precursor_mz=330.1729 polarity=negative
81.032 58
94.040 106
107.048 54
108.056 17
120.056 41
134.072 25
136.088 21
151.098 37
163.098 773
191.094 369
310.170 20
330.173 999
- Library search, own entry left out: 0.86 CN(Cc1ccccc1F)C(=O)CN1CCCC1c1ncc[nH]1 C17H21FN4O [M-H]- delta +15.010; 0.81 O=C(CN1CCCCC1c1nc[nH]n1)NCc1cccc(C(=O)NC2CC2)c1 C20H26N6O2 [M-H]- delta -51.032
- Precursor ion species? [M-H]-
- Calculate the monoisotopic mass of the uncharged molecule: 331.1808
- Formula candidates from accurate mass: C13H27F2NO6 (-1.4 ppm), C17H22FN5O (-2.0 ppm), C20H26FNS (+9.6 ppm), C18H31Cl2N (-9.6 ppm); 27 CHNOPSFCl formulas within 10 ppm
- What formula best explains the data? C17H22FN5O
- Ion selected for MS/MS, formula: C17H21FN5O-
- Please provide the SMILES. CN(Cc1ccccc1F)C(=O)CN1CCCCC1c1nc[nH]n1
- Instrument: Bruker timsTOF Pro 2
- CE: stepped 20/40/60 eV
- Collision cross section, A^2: 189.1
